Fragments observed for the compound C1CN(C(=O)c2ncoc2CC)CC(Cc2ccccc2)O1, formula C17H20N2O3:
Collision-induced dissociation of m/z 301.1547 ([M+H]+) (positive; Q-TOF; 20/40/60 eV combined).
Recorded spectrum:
124.0400 : 1.00 (C6H6NO2+) / 301.1553 : 0.66 (C17H21N2O3+) / 167.0823 : 0.65 (C8H11N2O2+) / 117.0706 : 0.39 (C9H9+) / 91.0548 : 0.27 (C7H7+) / 115.0549 : 0.16 (C9H7+) / 168.0662 : 0.16 (C8H10NO3+) / 160.1128 : 0.13 (C11H14N+)
CCS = 164.8
